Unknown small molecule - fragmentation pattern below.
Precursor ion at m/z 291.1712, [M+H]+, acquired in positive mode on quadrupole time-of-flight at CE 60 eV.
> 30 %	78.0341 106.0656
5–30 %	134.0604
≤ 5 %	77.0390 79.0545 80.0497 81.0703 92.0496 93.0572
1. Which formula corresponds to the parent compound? C16H22N2O3
2. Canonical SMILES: C1CCCC(NC(=O)CCc2ccccn2)(C(=O)OC)C1
3. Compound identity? methyl 1-[3-(pyridin-2-yl)propanamido]cyclohexane-1-carboxylate
